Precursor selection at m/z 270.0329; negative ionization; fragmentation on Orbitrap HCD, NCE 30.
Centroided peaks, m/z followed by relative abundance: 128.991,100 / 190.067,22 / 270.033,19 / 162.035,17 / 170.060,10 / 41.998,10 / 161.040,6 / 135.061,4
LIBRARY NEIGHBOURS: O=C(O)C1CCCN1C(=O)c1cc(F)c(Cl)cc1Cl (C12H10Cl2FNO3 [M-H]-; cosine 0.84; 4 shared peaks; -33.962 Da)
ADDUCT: [M-H]-
FORMULA: C12H11ClFNO3
PRECURSOR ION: C12H10ClFNO3-
DIAGNOSTIC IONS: 41.998 = cyanate
SMILES: O=C(O)C1CCCN1C(=O)c1cccc(F)c1Cl
